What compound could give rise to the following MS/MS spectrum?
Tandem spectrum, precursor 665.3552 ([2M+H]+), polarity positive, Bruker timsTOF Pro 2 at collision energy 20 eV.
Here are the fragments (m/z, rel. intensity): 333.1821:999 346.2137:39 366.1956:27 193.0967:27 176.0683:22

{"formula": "C18H24N2O4", "smiles": "CC(=O)Nc1cccc(C(=O)NC2(CC(=O)O)CCCCC2)c1C", "name": "2-[1-(3-acetamido-2-methylbenzamido)cyclohexyl]acetic acid"}
